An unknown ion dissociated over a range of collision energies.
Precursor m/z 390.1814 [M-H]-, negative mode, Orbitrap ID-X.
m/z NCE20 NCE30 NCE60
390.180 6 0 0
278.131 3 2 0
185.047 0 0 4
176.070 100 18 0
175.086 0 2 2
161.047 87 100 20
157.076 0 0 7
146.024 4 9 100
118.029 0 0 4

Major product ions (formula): 176.070 C10H10NO2-. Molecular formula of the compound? C23H25N3O3. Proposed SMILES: CCC1=Nc2ccccc2N=C(NC(=O)C2CC2)C1c1ccc(OC)c(OC)c1. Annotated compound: N-[3-(3,4-dimethoxyphenyl)-4-ethyl-3H-1,5-benzodiazepin-2-yl]cyclopropanecarboxamide.
